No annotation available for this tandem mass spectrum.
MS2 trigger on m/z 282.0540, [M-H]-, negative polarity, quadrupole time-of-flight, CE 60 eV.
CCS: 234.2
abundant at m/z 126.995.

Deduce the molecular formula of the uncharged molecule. C13H14ClNO4. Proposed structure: O=C(O)C1CCCN1C(=O)COc1ccccc1Cl. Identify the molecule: (2R)-1-[2-(2-chlorophenoxy)acetyl]pyrrolidine-2-carboxylic acid.
